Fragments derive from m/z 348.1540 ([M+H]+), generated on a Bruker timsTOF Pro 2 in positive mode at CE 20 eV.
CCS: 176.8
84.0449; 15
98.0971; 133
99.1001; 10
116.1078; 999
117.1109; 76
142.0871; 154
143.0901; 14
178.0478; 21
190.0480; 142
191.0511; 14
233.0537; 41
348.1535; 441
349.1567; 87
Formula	C15H20F3N3O3
Groups	urea, pyridine, morpholine, trifluoromethyl
Smiles	CC1CN(C(=O)NCc2cccnc2OCC(F)(F)F)CC(C)O1
Name	2,6-dimethyl-N-{[2-(2,2,2-trifluoroethoxy)pyridin-3-yl]methyl}morpholine-4-carboxamide
